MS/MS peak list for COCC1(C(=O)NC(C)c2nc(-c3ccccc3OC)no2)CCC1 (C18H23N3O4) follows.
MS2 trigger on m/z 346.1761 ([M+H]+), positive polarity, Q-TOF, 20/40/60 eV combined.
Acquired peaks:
Mz: 67.055 | ab: 7 | ann: C5H7+; Mz: 99.081 | ab: 65 | ann: C6H11O+; Mz: 127.076 | ab: 40 | ann: C7H11O2+; Mz: 134.061 | ab: 4 | ann: C8H8NO+; Mz: 170.118 | ab: 100 | ann: C9H16NO2+; Mz: 198.113 | ab: 20; Mz: 203.082 | ab: 6 | ann: C11H11N2O2+; Mz: 346.177 | ab: 8 | ann: C18H24N3O4+
